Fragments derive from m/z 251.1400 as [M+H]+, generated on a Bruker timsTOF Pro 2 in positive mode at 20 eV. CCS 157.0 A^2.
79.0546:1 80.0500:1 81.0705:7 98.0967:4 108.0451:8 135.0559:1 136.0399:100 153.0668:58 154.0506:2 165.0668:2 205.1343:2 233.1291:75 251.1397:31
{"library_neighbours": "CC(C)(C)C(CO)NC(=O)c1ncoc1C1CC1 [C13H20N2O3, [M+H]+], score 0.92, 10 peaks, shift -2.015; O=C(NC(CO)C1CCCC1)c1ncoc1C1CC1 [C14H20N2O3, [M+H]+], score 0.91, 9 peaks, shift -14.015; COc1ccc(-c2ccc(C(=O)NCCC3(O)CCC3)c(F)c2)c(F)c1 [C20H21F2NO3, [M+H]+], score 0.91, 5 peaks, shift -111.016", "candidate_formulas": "C11H23O4P (-2.7 ppm), C13H18N2O3 (+3.9 ppm), C11H20F2N2S (+4.8 ppm), C7H19N6O2P (+8.0 ppm); 10 CHNOPSFCl formulas within 10 ppm", "formula": "C13H18N2O3", "neutral_losses": "H2O (water) to 233.1291", "smiles": "O=C(NC1CCCCC1O)c1ncoc1C1CC1"}
